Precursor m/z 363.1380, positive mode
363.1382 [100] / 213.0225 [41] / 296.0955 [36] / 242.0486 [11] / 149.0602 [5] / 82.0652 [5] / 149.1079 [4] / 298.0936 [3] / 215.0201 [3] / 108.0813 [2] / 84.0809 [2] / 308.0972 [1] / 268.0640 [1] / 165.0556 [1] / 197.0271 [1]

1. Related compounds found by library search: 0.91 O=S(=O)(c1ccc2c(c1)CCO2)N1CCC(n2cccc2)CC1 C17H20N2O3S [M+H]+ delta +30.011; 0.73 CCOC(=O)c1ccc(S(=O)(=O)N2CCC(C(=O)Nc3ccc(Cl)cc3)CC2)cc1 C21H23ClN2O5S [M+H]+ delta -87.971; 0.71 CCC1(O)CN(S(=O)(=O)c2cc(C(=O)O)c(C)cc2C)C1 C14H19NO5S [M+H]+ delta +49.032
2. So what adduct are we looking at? [M+H]+
3. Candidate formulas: C18H22N2O4S (+1.9 ppm), C16H27O5PS (-2.6 ppm), C17H27ClO4S (-3.1 ppm), C13H28FO6PS (-5.8 ppm), C14H15F5N6 (+8.0 ppm); 105 CHNOPSFCl formulas within 10 ppm
4. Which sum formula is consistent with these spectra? C18H22N2O4S
5. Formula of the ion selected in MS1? C18H23N2O4S+
6. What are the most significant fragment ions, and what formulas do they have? 296.0955 C14H18NO4S+, 242.0486 C10H12NO4S+, 213.0225 C9H9O4S+, 149.0602 C9H9O2+, 82.0652 C5H8N+
7. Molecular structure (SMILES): O=S(=O)(c1ccc2c(c1)OCCCO2)N1CCC(n2cccc2)CC1
8. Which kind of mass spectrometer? Bruker timsTOF Pro 2
9. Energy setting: 20 eV
10. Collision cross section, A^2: 187.6
